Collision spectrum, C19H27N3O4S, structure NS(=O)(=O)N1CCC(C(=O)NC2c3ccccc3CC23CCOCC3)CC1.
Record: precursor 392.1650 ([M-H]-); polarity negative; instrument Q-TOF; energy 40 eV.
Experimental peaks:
77.9663:18[NO2S-] 127.0879:38[C6H11N2O-] 283.1818:3[C18H23N2O-] 313.1920:100[C19H25N2O2-]
CCS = 188.8
